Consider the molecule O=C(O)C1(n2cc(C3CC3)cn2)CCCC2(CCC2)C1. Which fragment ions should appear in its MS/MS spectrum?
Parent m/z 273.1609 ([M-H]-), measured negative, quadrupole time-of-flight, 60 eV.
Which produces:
HIGH [> 30 %] | 107.062 108.082
MID [5–30 %] | 117.046
Ion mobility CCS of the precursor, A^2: 171.7
